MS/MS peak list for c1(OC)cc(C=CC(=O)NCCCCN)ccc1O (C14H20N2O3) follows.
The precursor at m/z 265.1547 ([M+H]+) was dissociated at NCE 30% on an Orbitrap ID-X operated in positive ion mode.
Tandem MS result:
ms2 = [(72.0804,5,"C4H10N+"),(89.1069,4,"C4H13N2+"),(145.0282,18,"C9H5O2+"),(177.0546,100,"C10H9O3+"),(248.1285,3,"C14H18NO3+")]
